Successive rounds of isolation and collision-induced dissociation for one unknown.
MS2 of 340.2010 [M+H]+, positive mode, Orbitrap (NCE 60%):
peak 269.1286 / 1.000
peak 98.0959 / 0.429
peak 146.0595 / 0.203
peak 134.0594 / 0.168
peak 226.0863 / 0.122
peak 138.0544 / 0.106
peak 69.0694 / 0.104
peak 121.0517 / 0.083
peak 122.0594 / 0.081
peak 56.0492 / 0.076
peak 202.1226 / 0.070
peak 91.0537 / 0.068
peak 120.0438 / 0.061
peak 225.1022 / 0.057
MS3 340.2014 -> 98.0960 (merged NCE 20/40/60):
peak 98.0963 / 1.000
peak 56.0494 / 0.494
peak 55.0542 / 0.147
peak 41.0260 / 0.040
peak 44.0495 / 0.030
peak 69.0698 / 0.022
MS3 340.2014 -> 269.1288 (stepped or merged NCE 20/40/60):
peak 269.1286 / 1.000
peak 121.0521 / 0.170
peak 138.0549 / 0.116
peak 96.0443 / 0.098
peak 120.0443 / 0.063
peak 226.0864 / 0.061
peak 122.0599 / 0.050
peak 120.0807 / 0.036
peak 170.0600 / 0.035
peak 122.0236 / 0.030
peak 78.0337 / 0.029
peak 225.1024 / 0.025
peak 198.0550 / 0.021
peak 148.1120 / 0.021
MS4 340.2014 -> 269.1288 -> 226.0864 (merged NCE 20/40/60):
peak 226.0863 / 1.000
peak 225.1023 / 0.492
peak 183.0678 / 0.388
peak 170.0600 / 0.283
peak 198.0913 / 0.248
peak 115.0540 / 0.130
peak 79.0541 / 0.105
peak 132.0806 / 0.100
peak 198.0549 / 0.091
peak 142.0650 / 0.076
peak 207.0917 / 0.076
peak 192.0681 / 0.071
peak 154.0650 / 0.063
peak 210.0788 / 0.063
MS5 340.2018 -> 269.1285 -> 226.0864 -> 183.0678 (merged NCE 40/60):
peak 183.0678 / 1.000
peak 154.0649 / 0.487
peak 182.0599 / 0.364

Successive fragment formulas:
C20H26N3O2+ -(C14H14N2O2)-> C6H12N+
C20H26N3O2+ -(C4H9N)-> C16H17N2O2+ -(C2H5N)-> C14H12NO2+ -(C2H3O)-> C12H9NO+
{"formula": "C20H25N3O2", "smiles": "C(CN1CCCC1)n1cc(C(=O)Nc2ccc(CC)cc2)ccc1=O", "name": "N-(4-ETHYLPHENYL)-6-OXO-1-[2-(PYRROLIDIN-1-YL)ETHYL]-1,6-DIHYDROPYRIDINE-3-CARBOXAMIDE"}
